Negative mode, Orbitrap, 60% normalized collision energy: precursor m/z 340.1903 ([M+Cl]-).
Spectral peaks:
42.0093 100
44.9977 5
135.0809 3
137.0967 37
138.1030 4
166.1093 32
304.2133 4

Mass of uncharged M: 305.2216. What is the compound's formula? C16H27N5O. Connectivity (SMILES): CC1CCCCC1CC(=O)N1CCCC(Cc2nn[nH]n2)C1.
